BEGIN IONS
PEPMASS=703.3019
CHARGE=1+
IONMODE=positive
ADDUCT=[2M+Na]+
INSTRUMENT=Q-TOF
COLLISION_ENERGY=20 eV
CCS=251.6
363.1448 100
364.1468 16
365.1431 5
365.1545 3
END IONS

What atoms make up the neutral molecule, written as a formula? C17H25ClN2O3
